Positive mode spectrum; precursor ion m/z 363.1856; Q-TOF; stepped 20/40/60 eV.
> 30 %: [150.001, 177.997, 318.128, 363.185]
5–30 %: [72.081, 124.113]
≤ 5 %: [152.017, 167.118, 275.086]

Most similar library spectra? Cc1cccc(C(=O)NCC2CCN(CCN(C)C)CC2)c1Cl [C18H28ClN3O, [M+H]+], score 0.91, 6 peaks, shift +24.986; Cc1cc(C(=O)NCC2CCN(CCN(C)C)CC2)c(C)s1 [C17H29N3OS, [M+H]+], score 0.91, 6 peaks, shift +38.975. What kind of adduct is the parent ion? [M+H]+. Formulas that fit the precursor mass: C18H23F5N2 (+0.5 ppm), C19H32Cl2O2 (+1.1 ppm), C18H26N4O2S (+1.9 ppm), C25H27Cl (-5.0 ppm); 61 CHNOPSFCl formulas within 10 ppm. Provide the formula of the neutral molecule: C18H26N4O2S. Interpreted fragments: 318.128 C16H20N3O2S+, 177.997 C8H4NO2S+, 150.001 C7H4NOS+, 124.113 C8H14N+, 72.081 C4H10N+. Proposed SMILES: CN(C)CCN1CCC(CNC(=O)c2cnc(-c3ccco3)s2)CC1.
